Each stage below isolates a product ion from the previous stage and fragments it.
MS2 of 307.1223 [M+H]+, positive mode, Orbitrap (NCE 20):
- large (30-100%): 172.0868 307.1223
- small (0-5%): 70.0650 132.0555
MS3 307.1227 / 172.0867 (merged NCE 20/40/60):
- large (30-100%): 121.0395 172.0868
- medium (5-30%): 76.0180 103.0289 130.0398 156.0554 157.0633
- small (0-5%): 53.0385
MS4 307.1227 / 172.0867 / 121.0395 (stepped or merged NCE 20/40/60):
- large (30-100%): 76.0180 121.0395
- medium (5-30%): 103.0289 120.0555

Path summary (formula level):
C14H19N4O2S+, minus C4H9NO2S gives C10H10N3+
Anyone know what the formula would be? C14H18N4O2S. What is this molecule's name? N-[1-(5-cyanopyridin-2-yl)pyrrolidin-3-yl]-N-methylcyclopropanesulfonamide. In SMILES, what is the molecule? CN(C1CCN(c2ccc(C#N)cn2)C1)S(=O)(=O)C1CC1.
